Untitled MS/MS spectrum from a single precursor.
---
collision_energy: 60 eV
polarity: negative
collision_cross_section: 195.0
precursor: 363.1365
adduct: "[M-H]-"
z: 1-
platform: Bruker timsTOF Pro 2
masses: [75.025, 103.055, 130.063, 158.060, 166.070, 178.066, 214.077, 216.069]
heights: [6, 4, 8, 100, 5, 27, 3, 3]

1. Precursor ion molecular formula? C18H20FN2O5-
2. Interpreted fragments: 158.060 C10H8NO-, 130.063 C6H10O3-
3. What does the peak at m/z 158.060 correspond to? C10H8NO-
4. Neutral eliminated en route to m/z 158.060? C8H12FNO4
5. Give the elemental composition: C18H21FN2O5
6. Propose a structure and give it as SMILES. O=C(O)CN(C(=O)c1cc(N2CCCC2=O)ccc1F)C1CCOCC1
7. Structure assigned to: 2-{1-[2-fluoro-5-(2-oxopyrrolidin-1-yl)phenyl]-N-(oxan-4-yl)formamido}acetic acid
